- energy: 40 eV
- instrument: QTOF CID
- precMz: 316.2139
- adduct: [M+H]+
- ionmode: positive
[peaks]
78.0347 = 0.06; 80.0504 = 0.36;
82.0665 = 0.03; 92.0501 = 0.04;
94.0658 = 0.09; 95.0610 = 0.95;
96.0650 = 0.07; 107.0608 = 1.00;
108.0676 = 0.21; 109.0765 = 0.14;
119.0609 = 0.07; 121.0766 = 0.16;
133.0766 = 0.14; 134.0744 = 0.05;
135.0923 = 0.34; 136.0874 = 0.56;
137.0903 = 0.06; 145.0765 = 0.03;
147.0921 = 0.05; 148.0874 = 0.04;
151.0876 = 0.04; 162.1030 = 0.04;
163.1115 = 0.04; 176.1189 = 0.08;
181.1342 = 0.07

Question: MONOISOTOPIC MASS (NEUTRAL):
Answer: 315.2059
Question: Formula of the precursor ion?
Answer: C17H26N5O+
Question: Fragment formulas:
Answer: 136.0874 C7H10N3+, 107.0608 C6H7N2+, 95.0610 C5H7N2+
Question: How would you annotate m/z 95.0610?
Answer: C5H7N2+
Question: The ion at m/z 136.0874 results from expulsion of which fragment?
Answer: C10H16N2O
Question: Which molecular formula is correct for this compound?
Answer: C17H25N5O
Question: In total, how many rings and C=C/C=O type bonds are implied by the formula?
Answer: 8
Question: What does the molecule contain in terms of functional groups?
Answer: tertiary amine; pyridine; pyrrolidine; pyrazole
Question: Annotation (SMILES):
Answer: CCOCC1CN(Cc2ccnc(N)c2)CC1c1cnn(C)c1
